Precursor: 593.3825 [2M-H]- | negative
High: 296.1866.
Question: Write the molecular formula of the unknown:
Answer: C16H27NO4
Question: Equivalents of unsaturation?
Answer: 4
Question: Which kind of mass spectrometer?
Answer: Bruker timsTOF Pro 2
Question: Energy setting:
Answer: 20 eV
Question: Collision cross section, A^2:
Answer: 243.0
